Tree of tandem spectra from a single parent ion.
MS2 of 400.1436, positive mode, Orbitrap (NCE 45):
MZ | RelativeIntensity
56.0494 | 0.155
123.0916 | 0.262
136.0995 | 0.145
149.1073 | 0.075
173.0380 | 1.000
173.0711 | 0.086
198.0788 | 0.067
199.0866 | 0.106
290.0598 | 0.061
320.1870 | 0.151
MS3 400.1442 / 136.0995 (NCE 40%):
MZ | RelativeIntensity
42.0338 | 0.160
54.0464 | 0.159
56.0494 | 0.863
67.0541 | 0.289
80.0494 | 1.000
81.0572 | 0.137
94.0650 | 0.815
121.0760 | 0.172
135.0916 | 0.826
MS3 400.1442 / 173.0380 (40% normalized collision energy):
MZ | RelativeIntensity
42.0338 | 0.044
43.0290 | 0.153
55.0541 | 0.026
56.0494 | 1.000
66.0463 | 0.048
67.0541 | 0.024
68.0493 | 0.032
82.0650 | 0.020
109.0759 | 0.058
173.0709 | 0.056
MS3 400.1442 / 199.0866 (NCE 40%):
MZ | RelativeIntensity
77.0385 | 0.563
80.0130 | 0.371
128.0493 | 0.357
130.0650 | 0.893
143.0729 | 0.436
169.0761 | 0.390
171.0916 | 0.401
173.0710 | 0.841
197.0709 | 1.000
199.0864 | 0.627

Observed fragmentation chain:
C19H22N5O3S+, minus C13H13N3O gives C6H9N2O2S+
C19H22N5O3S+, minus C7H11N3O2S gives C12H11N2O+
ADDUCT	[M+H]+
FORMULA	C19H21N5O3S
SMILES	O=S(=O)(c1c(C)nn(C)c1C)N1CC(n2nc(-c3ccccc3)ccc2=O)C1
